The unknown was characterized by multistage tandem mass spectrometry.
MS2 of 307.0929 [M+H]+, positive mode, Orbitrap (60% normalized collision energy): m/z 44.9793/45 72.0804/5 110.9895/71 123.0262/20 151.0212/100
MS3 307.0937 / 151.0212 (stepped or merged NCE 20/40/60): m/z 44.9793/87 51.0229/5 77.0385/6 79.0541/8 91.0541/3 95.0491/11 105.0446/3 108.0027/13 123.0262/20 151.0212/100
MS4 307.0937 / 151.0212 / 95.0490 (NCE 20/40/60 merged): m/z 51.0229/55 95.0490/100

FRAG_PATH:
C15H19N2OS2+, minus C7H12N2S gives C8H7OS+, minus C2S gives C6H7O+
Suggest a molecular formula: C15H18N2OS2
Identify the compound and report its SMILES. CSc1ccccc1C(=O)Nc1nc(C(C)(C)C)cs1
